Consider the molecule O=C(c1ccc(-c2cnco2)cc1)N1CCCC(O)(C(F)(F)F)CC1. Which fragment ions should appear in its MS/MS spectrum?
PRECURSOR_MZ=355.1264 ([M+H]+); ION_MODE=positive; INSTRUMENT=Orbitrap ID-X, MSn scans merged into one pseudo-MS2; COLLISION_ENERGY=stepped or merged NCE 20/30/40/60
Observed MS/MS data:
63.0228, 7
89.0384, 100 [C7H5+]
116.0494, 18 [C8H6N+]
117.0334, 6 [C8H5O+]
162.0547, 4
172.0393, 94 [C10H6NO2+]
355.1263, 12 [C17H18F3N2O3+]
